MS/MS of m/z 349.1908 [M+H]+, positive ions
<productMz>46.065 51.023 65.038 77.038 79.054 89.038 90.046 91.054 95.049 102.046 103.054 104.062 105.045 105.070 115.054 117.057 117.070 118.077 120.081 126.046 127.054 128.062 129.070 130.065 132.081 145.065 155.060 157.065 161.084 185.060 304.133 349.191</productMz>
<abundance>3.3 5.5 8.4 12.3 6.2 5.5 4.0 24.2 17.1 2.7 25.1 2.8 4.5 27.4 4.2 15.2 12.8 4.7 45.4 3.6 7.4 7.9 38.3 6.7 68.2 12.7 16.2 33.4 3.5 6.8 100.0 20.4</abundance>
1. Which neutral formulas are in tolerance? C22H24N2O2 (-0.7 ppm), C16H29ClF4O (-2.2 ppm), C15H24N8S (-2.7 ppm), C9H23F3N8O3 (-2.9 ppm); 20 CHNOPSFCl formulas within 5 ppm
2. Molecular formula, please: C22H24N2O2
3. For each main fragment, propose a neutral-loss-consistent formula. 304.133 C20H18NO2+, 157.065 C11H9O+, 132.081 C9H10N+, 129.070 C10H9+, 120.081 C8H10N+, 105.070 C8H9+, 103.054 C8H7+, 91.054 C7H7+
4. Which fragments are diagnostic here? 91.054 = benzyl/tropylium
5. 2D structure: CN(C)C(CNC(=O)COc1ccc2ccccc2c1)c1ccccc1
6. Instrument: Orbitrap ID-X, MSn scans merged into one pseudo-MS2
7. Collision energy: NCE 20/30/40/60 merged
